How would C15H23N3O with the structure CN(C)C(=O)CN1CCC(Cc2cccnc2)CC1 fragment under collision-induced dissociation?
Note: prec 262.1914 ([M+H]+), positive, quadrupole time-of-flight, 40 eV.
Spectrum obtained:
m/e	Relative intensity	ion
70.065	16	C4H8N+
92.050	26	C6H6N+
96.081	7	C6H10N+
97.089	4	C6H11N+
117.058	7	C8H7N+
118.065	8	C8H8N+
130.065	5	C9H8N+
131.073	7	C9H9N+
132.081	2	C9H10N+
144.082	4	C10H10N+
146.097	37	C10H12N+
189.139	100	C12H17N2+
CCS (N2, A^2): 168.3
